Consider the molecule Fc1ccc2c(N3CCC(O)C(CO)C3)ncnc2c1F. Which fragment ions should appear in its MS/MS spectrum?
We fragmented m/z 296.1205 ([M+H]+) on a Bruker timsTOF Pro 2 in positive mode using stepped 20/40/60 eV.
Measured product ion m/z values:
296.1209:100 C14H16F2N3O2+; 194.0532:42 C9H6F2N3+; 182.0531:8 C8H6F2N3+; 174.0468:4 C9H5FN3+; 167.0421:20 C8H5F2N2+; 166.0319:3; 165.0262:5 C8H3F2N2+; 140.0311:3
